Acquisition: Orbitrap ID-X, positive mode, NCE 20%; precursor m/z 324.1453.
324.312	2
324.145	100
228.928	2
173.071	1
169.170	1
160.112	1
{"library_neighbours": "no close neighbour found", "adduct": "[M+H]+", "formula": "C17H17N5O2", "smiles": "O=C(c1cc(=O)n2[nH]cnc2n1)N1CCC(Cc2ccccc2)C1"}
